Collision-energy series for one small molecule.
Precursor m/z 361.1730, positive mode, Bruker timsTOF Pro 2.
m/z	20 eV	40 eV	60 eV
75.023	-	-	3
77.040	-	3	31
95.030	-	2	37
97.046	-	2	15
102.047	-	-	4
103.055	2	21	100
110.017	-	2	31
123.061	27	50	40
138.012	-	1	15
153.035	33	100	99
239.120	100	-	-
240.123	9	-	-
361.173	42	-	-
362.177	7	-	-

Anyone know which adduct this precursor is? [M+H]+. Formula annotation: C20H22F2N2O2. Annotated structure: COc1ccc(F)cc1C(=O)N1CCN(C(C)c2cccc(F)c2)CC1.
